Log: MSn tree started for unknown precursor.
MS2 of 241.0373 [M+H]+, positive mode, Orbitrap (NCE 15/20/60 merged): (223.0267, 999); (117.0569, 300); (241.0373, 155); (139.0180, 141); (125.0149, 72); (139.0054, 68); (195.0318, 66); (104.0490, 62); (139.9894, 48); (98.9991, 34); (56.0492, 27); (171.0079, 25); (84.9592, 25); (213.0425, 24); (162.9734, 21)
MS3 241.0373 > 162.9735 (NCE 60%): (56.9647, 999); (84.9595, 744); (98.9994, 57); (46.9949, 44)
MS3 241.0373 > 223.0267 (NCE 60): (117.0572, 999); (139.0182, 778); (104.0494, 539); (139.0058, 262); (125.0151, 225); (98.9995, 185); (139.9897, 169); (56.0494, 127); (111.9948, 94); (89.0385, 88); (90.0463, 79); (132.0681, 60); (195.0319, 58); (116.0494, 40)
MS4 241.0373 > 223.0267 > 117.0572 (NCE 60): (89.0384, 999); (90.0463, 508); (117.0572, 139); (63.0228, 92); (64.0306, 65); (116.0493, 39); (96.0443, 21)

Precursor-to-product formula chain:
C10H10ClN2O3+ -(H2O)-> C10H8ClN2O2+ -(C2HClNO2)-> C8H7N+
1. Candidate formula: C10H9ClN2O3
2. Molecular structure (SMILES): O=C(O)c1cc(N2CCNC2=O)ccc1Cl
